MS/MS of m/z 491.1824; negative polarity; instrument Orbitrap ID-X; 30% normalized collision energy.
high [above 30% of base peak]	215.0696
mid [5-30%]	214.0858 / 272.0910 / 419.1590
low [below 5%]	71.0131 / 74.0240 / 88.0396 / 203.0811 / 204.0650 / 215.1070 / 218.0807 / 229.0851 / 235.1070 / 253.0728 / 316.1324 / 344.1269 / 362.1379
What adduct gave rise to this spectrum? [M-H]-
Candidate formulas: C27H28N2O7 (+0.1 ppm), C27H34ClFO3S (-0.9 ppm), C25H34Cl2N4S (+3.2 ppm); 163 CHNOPSFCl formulas within 5 ppm
MolecularFormula: C27H28N2O7
Give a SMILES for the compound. Cc1cc(OCC(=O)NC(Cc2ccccc2)C(=O)NCCC(=O)O)c2c3c(c(=O)oc2c1)CCC3
Title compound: EiM07-17368
